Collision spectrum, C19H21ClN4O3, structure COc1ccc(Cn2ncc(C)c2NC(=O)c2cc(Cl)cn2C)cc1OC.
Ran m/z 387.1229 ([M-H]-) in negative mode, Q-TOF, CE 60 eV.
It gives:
114.011 100
119.059 11
122.035 42
130.031 11
134.024 28
136.041 26
137.024 76
158.036 11
174.057 19
182.010 56
184.061 12
185.049 14
214.061 14
215.068 11
241.046 28
242.053 20
Collision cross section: 202.4
